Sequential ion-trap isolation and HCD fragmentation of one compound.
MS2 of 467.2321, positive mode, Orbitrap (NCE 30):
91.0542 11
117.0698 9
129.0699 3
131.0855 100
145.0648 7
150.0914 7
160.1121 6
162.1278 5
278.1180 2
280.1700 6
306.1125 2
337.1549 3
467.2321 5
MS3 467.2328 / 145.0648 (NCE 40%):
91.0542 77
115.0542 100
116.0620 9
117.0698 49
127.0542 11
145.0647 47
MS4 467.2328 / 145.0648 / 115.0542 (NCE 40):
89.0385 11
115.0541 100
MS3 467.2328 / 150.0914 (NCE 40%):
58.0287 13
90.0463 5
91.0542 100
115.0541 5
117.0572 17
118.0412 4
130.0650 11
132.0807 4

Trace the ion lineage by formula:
C30H31N2O3+, minus C20H22N2O2 gives C10H9O+, minus CH2O gives C9H7+
C30H31N2O3+, minus C21H19NO2 gives C9H12NO+
So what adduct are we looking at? [M+H]+. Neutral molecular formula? C30H30N2O3. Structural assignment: c1ccccc1C1CC(N(C)C(=O)C2C3C4C=CC(C5C(=O)N(Cc6ccccc6)C(=O)C45)C23)C1.
